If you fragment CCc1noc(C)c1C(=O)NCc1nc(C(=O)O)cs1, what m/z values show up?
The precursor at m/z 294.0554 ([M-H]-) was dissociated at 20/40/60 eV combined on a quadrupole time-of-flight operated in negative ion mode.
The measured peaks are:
-----
97.994|0.04
111.002|0.06
112.010|0.14
113.018|1.00
119.024|0.03
126.001|0.06
151.033|0.03
153.997|0.04
177.066|0.09
209.039|0.08
235.043|0.03
250.066|0.54
-----
